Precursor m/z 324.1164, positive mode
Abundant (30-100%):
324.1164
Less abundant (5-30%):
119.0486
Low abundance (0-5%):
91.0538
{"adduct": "[M+H]+", "formula": "C18H17N3OS", "fragments": "119.0486 C8H7O+, 91.0538 C7H7+", "groups": "ketone; benzene ring; thiazole", "smiles": "Cc1ccc(C(=O)c2sc(NCc3ccccc3)nc2N)cc1", "instrument": "Orbitrap ID-X", "collision_energy": "NCE 20%"}
